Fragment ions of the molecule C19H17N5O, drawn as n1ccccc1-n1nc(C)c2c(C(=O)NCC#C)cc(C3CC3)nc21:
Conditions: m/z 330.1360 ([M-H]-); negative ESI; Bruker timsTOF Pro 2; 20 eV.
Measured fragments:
80.0139 7 C4H2NO-
249.1157 55 C15H13N4-
275.1313 35
303.1258 11 C18H15N4O-
330.1371 100 C19H16N5O-
Ion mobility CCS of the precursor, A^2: 186.6
